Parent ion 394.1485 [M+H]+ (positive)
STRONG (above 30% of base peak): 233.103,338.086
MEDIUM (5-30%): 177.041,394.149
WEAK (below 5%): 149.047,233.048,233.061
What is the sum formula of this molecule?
C18H18F3N5O2
Interpreted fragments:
338.086 C14H11F3N5O2+, 233.103 C11H13N4O2+, 177.041 C7H5N4O2+
Does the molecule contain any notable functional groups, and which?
amide, benzene ring, pyrazole, pyrimidine, trifluoromethyl
SMILES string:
CC(C)(C)n1ncc2c(=O)n(CC(=O)Nc3ccccc3C(F)(F)F)cnc21
Instrument:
Orbitrap ID-X
CE:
NCE 15
